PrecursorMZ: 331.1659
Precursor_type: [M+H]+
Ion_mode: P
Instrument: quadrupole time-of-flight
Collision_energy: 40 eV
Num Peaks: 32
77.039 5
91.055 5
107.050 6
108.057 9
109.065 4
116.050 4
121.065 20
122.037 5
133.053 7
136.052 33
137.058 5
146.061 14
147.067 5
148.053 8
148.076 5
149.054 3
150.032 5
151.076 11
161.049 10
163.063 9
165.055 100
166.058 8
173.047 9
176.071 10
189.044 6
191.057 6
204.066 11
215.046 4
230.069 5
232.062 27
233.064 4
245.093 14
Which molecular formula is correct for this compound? C18H22N2O4
Canonical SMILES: O(C)c1ccc(OC)c(-c2cc(C(=O)N(C)C(C)C3CC3)no2)c1
